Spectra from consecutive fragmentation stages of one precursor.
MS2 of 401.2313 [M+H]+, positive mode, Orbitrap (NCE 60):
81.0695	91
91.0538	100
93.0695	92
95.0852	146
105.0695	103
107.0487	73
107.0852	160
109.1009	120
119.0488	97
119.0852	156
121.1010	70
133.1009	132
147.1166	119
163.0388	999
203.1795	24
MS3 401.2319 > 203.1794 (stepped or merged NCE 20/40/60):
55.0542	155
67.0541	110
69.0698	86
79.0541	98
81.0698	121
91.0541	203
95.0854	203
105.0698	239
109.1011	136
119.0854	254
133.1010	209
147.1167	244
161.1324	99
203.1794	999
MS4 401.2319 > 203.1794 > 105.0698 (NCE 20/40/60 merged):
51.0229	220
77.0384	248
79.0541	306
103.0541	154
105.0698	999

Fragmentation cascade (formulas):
C24H33O5+ -(C9H10O5)-> C15H23+ -(C7H14)-> C8H9+
FORMULA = C24H32O5
NP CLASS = Shikimates and Phenylpropanoids; Coumarins
SMILES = CC1(O)CCC2C(C)(C)C(O)CCC2(C)C1COc1ccc2ccc(=O)oc2c1
NAME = 7-[(2,6-dihydroxy-2,5,5,8a-tetramethyl-3,4,4a,6,7,8-hexahydro-1H-naphthalen-1-yl)methoxy]chromen-2-one
REPORTED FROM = Ferula assa-foetida, Ferula sinaica, Ferula sinkiangensis and others
